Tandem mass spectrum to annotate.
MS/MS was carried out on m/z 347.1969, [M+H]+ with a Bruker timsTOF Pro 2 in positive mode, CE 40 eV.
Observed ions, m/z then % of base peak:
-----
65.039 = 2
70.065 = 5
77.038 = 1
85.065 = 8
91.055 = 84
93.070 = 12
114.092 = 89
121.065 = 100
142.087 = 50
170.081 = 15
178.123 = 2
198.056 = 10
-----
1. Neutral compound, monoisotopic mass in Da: 346.1893
2. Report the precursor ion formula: C19H27N2O4+
3. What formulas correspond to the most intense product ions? 198.056 C12H8NO2+; 170.081 C8H12NO3+; 142.087 C7H12NO2+; 121.065 C8H9O+; 114.092 C6H12NO+; 93.070 C7H9+; 91.055 C7H7+; 85.065 C5H9O+
4. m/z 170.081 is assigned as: C8H12NO3+
5. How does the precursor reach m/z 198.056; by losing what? C7H19NO2
6. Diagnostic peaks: 91.055 = benzyl/tropylium
7. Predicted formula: C19H26N2O4
8. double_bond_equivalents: 8
9. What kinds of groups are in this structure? amide; lactam; alcohol; methoxy; benzene ring
10. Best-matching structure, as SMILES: COc1ccccc1CN(C(=O)CN1CCCCC(O)C1=O)C1CC1
11. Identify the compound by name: N-cyclopropyl-2-(3-hydroxy-2-oxoazepan-1-yl)-N-[(2-methoxyphenyl)methyl]acetamide
